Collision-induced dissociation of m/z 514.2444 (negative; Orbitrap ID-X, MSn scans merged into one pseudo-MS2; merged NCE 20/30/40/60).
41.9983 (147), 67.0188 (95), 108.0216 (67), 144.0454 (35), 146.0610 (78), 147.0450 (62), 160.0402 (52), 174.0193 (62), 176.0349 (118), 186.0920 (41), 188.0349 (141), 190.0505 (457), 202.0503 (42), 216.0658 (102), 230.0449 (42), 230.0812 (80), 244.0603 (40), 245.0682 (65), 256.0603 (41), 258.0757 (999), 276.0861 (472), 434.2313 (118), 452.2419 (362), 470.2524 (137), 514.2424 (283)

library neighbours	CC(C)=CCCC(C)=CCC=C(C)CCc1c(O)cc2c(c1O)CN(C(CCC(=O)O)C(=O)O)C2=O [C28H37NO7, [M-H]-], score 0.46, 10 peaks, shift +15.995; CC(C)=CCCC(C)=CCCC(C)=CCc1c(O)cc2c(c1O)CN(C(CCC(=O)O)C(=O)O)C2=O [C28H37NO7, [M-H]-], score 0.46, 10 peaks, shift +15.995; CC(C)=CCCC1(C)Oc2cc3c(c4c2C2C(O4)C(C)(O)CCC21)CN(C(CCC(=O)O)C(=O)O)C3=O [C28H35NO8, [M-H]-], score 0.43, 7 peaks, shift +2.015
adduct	[M-H]-
candidate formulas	C28H37NO8 (-0.5 ppm), C29H38FNO4S (+2.2 ppm), C21H43ClFN5O2S2 (-2.7 ppm), C32H37NO3S (+4.4 ppm); 102 CHNOPSFCl formulas within 5 ppm
formula	C28H37NO8
fragments	452.2419 C27H34NO5-, 276.0861 C14H14NO5-, 258.0757 C14H12NO4-, 190.0505 C10H8NO3-, 41.9983 CNO-
class	Organic acids and derivatives > Carboxylic acids and derivatives > Amino acids, peptides, and analogues
groups	carboxylic acid; lactam; phenol; alcohol; benzene ring; prenyl
smiles	CC(C)=CCCC(C)=CCCC1(C)Oc2c(c(O)cc3c2CN(C(CCC(=O)O)C(=O)O)C3=O)CC1O
